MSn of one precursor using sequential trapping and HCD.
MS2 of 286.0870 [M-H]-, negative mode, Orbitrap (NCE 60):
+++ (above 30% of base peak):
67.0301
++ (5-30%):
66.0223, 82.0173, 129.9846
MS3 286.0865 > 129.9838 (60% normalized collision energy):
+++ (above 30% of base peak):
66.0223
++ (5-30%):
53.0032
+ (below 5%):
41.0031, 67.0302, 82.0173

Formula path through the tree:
C11H16N3O4S- -(C8H14NO2)-> C3H2N2O2S-
Q: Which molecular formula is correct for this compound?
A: C11H17N3O4S
Q: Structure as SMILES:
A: O=S(=O)(NC1CCOC2(CCOC2)C1)c1cn[nH]c1
